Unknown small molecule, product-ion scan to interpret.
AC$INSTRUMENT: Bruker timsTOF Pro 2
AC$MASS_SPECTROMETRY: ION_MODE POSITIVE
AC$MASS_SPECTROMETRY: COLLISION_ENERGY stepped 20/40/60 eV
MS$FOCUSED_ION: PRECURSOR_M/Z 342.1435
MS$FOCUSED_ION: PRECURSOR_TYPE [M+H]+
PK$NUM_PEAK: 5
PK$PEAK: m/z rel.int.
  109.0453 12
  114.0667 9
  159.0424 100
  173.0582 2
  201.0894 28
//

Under [M+H]+, neutral M equals 342.1435 - 1.0073 = 341.1362 Da.
56 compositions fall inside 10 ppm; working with C16H18F3N3O2 (+3.3 ppm; RDBE 8).
Identify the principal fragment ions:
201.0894 C11H12F3+, loss of C5H7N3O2
159.0424 C8H6F3+, loss of C8H13N3O2
114.0667 C4H8N3O+, loss of C12H11F3O
109.0453 C7H6F+, loss of C9H13F2N3O2
Annotation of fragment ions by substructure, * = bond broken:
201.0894 *C(CC)Cc1ccc(C(F)(F)F)cc1
159.0424 *Cc1ccc(C(F)(F)F)cc1
114.0667 *NC(C)c1ncon1
Everything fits N(C(=O)C(CC)Cc1ccc(C(F)(F)F)cc1)C(C)c1ncon1, a C16H18F3N3O2 molecule.
